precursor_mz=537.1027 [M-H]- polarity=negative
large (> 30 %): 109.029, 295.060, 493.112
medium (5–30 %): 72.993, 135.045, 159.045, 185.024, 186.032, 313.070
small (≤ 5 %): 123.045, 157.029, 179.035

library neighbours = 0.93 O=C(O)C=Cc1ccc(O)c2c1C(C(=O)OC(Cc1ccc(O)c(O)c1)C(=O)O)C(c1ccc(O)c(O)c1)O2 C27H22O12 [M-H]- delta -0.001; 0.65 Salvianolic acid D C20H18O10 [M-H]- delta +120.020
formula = C27H22O12
class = Phenylpropanoids and polyketides > 2-arylbenzofuran flavonoids
np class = Shikimates and Phenylpropanoids / Lignans / Neolignans
smiles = O=C(C=Cc1ccc(O)c2c1C(C(=O)O)C(c1ccc(O)c(O)c1)O2)OC(Cc1ccc(O)c(O)c1)C(=O)O
name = Lithospermic acid
reported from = Salvia miltiorrhiza, Lithospermum erythrorhizon, among others
instrument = Orbitrap ID-X
collision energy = merged NCE 15/20/60
